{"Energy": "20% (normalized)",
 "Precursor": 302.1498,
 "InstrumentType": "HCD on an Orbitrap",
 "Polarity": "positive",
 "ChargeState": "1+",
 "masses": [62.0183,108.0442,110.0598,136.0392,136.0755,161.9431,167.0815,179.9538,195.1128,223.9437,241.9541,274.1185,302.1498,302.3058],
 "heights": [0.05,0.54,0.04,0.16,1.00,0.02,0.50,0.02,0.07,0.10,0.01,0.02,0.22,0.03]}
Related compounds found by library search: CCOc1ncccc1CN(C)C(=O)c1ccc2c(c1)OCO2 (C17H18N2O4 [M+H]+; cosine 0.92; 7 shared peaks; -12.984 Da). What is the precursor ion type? [M+H]+. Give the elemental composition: C16H19N3O3. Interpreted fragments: 195.1128 C10H15N2O2+; 167.0815 C8H11N2O2+; 136.0755 C8H10NO+; 136.0392 C7H6NO2+; 108.0442 C6H6NO+. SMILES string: CCOc1ncccc1CN(C)C(=O)c1ccc(OC)nc1. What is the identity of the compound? N-[(2-ETHOXYPYRIDIN-3-YL)METHYL]-6-METHOXY-N-METHYLPYRIDINE-3-CARBOXAMIDE.
